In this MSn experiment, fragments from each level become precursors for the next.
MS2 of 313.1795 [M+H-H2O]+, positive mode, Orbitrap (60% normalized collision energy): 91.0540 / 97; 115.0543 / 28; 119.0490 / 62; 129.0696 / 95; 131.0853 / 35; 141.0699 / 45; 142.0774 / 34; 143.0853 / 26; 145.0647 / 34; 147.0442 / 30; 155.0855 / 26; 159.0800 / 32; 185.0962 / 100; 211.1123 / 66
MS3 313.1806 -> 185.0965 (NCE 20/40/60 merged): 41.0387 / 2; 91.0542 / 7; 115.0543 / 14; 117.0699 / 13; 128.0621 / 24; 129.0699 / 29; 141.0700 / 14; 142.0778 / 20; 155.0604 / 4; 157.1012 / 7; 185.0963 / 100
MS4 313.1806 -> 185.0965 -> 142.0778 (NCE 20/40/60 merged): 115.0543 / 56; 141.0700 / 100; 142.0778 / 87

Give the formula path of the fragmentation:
C20H25O3+ -(C7H12O2)-> C13H13O+ -(C2H3O)-> C11H10+
Question: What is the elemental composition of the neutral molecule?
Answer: C20H26O4
Question: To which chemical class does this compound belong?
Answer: Diterpenoids
Question: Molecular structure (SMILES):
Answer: CC(C)(O)c1ccc2c(c1)C(=O)CC1C(C)(C(=O)O)CCCC21C
Question: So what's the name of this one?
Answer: 15-Hydroxy-7-oxodehydroabietic acid
